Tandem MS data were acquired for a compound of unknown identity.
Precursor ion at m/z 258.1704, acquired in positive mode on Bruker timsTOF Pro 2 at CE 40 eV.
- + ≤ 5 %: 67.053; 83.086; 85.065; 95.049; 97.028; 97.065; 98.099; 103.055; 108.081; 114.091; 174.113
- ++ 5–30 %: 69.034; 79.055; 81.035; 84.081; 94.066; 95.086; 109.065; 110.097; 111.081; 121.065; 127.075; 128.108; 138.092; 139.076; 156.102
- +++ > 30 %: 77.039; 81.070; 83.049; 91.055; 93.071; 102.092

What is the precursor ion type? [M+H]+
Neutral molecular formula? C13H23NO4
Report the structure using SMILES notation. C1CC(CC(CNC(=O)C(C)(C)C)C(=O)O)CO1
